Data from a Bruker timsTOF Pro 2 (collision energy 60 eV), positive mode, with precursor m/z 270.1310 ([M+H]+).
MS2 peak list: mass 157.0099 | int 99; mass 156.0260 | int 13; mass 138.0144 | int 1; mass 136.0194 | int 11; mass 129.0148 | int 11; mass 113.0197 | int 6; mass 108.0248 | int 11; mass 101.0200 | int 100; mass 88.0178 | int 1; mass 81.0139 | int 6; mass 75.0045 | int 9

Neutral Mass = 269.1227
Fragments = 157.0099 C7H3F2O2+, 156.0260 C7H4F2NO+, 101.0200 C5H3F2+
Formula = C14H17F2NO2
Rdbe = 6
Groups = amide; phenol; benzene ring; aryl fluoride
Smiles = CCN(C(=O)c1c(O)cc(F)cc1F)C1CCCC1
